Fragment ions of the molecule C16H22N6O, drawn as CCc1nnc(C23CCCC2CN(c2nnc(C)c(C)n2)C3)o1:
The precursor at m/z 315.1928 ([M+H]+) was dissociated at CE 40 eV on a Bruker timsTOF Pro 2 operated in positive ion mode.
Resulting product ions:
[110.072,0.22]
[125.083,0.53]
[137.083,1.00]
[151.097,0.23]
[217.145,0.80]
[244.157,0.23]
[260.152,0.22]
[315.194,0.79]
Ion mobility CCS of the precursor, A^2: 175.9
